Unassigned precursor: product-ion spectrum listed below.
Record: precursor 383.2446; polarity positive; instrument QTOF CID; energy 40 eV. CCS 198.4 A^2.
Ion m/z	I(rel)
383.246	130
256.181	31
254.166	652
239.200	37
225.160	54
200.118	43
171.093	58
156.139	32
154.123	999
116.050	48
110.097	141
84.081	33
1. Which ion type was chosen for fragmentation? [M+H]+
2. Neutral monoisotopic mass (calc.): 382.2369
3. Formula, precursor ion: C22H31N4O2+
4. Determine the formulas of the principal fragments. 254.166 C16H20N3+; 225.160 C12H21N2O2+; 200.118 C12H14N3+; 171.093 C11H11N2+; 154.123 C9H16NO+; 116.050 C8H6N+; 110.097 C7H12N+; 84.081 C5H10N+
5. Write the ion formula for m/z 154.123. C9H16NO+
6. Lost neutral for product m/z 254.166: C6H11NO2
7. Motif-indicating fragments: 84.081 = tetrahydropyridinium (piperidine type)
8. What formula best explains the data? C22H30N4O2
9. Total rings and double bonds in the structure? 10
10. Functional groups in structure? lactam; tertiary amine; nitrile; benzene ring; piperazine
11. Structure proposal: N#Cc1ccc(CN2CCN(C3CCCN(C4CCOCC4)C3=O)CC2)cc1
